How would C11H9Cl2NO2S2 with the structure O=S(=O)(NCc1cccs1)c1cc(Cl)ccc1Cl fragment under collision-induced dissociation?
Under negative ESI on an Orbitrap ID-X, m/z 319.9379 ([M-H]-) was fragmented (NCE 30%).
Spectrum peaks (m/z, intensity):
above 30% of base peak: [64.9697 [HO2S-],99.9969,319.9370 [C11H8Cl2NO2S2-]]
5-30%: [82.9955 [C4H3S-],144.9614 [C6H3Cl2-]]
